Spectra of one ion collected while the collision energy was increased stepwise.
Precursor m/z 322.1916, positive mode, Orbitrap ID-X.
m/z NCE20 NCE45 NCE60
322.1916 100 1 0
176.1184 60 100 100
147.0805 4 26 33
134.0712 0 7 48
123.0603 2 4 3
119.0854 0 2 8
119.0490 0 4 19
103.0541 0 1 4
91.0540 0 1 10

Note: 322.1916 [C20H24N3O+] is the top peak at low CE, replaced by 176.1184 [C10H14N3+] once the energy is high.
Question: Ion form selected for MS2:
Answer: [M+H]+
Question: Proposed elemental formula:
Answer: C20H23N3O
Question: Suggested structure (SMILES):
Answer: C=CCc1cccc(CNc2nc3ccccc3n2CCC)c1O
